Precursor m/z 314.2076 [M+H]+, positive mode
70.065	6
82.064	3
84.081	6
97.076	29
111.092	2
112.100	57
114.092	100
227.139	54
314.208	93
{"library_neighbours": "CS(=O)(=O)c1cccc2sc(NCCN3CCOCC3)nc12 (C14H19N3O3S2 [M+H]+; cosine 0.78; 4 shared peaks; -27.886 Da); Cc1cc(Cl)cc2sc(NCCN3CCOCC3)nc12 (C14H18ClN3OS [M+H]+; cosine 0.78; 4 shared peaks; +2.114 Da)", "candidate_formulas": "C15H27N3O4 (+0.5 ppm), C18H26F3N (-4.5 ppm), C15H27F4NO (-8.2 ppm), C15H28ClN5 (-9.6 ppm), C18H29ClFN (+9.8 ppm); 16 CHNOPSFCl formulas within 10 ppm", "formula": "C15H27N3O4", "smiles": "O=C(O)C1(N2CCN(CCN3CCOCC3)CC2)CCOC1", "instrument": "Bruker timsTOF Pro 2", "collision_energy": "stepped 20/40/60 eV", "ccs": "173.6"}
